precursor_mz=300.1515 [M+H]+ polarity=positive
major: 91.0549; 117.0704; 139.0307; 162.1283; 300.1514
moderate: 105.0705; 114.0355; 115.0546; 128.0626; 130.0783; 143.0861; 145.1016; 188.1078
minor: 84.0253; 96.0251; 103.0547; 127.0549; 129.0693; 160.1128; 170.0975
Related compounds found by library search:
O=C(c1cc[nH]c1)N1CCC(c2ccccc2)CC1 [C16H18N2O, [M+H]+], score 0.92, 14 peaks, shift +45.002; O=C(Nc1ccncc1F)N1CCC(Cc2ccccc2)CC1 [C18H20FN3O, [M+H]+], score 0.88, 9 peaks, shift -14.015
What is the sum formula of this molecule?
C17H18FN3O
Identify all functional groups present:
urea; benzene ring; pyridine; pyrrolidine; aryl fluoride
Proposed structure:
O=C(Nc1ccncc1F)N1CCC(Cc2ccccc2)C1
Instrument:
Bruker timsTOF Pro 2
Energy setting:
stepped 20/40/60 eV
CCS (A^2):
175.9
